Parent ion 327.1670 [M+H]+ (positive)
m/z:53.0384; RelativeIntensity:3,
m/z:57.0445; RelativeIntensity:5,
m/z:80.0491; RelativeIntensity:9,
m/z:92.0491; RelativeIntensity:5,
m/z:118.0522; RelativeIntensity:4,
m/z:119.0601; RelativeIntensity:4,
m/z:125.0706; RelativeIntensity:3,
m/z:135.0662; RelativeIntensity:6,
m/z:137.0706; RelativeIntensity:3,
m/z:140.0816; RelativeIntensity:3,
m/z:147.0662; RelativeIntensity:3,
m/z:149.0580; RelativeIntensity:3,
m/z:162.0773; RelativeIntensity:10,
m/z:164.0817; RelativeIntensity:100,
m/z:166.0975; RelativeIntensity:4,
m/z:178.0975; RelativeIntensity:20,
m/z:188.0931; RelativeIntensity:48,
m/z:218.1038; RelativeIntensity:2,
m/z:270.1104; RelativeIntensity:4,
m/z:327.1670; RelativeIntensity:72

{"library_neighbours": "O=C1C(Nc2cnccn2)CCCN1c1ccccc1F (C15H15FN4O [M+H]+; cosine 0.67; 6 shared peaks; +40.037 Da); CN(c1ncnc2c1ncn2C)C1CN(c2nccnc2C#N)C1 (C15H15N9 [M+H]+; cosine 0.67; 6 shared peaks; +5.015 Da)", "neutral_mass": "326.1604", "candidate_formulas": "C11H23FN4O6 (-1.3 ppm), C15H18N8O (-1.9 ppm), C10H18F4N8 (+2.0 ppm); 19 CHNOPSFCl formulas within 5 ppm", "formula": "C15H18N8O", "fragments": "188.0931 C9H10N5+, 178.0975 C9H12N3O+, 164.0817 C8H10N3O+", "smiles": "Cc1nnc2ccc(N3CC(N(C)c4nccn(C)c4=O)C3)nn12", "instrument": "Orbitrap ID-X", "collision_energy": "NCE 20/30/45/60 merged"}
